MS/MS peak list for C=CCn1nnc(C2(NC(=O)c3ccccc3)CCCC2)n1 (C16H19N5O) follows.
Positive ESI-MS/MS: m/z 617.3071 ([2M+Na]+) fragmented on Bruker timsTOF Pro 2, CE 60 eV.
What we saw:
77.0388 Th, 4
79.0543 Th, 7
91.0550 Th, 3
93.0698 Th, 14
144.0427 Th, 13
237.1002 Th, 3
320.1489 Th, 100
CCS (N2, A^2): 253.6
